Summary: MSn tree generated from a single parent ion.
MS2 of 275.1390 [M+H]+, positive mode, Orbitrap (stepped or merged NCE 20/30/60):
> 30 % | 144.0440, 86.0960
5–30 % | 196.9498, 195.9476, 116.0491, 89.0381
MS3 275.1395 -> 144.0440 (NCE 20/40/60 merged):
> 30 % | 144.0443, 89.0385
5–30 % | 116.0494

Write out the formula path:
C15H19N2O3+ -(C6H13NO2)-> C9H6NO+
Formula: C15H18N2O3
Smiles: CCCCC(NC(=O)c1cc2ccccc2[nH]1)C(=O)O
